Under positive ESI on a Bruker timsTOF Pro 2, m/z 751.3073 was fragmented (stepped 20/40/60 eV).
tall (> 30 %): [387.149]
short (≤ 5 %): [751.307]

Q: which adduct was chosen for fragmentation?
[2M+Na]+
Calc. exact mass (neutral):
364.1587
Which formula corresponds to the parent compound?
C22H21FN2O2
